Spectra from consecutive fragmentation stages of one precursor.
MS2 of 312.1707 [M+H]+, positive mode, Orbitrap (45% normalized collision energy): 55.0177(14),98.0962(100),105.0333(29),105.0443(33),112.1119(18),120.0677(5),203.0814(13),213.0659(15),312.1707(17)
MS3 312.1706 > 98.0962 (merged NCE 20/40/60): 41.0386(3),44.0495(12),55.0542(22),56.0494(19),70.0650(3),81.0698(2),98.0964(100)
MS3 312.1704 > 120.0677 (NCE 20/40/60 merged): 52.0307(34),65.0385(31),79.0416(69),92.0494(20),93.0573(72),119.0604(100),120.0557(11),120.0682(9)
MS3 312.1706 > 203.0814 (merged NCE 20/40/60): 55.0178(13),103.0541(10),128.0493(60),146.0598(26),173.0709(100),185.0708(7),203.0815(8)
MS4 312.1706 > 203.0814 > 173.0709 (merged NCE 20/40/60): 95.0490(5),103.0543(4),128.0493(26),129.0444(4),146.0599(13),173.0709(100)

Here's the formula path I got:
C18H22N3O2+ -(C12H10N2O2)-> C6H12N+
C18H22N3O2+ -(C7H11N)-> C11H11N2O2+ -(CH2O)-> C10H9N2O+
formula	C18H21N3O2
name	3-(2-(azepan-1-yl)-2-oxoethyl)-6-phenylpyrimidin-4(3H)-one
smiles	O=C(Cn1cnc(-c2ccccc2)cc1=O)N1CCCCCC1
